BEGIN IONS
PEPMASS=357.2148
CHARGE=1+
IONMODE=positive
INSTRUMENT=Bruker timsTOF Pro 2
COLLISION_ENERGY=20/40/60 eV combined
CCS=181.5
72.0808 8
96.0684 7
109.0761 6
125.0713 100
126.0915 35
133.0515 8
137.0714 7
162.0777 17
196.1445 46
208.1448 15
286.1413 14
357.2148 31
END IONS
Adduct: [M+H]+
Candidate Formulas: C19H27F3N2O (-0.1 ppm), C17H24N8O (+0.6 ppm), C12H24F4N8 (+4.3 ppm); 39 CHNOPSFCl formulas within 10 ppm
Formula: C17H24N8O
Precursor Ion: C17H25N8O+
Rdbe: 10
Smiles: CCN1CCOC(CNc2ncnc3c2cnn3C)C1c1cncn1C
